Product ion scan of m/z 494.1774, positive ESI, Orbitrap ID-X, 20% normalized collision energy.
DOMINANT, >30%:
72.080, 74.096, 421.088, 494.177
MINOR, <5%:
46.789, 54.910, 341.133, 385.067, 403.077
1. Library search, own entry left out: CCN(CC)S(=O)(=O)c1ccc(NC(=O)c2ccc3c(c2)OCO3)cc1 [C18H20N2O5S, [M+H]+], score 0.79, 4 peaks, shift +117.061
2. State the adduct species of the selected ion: [M+H]+
3. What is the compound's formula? C23H31N3O5S2
4. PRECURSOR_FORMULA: C23H32N3O5S2+
5. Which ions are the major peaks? 421.088 C19H21N2O5S2+, 403.077 C19H19N2O4S2+, 74.096 C4H12N+, 72.080 C4H10N+
6. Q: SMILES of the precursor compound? CCN(CC)S(=O)(=O)c1ccc(NC(=O)c2cccc(S(=O)(=O)N3CCC(C)CC3)c2)cc1
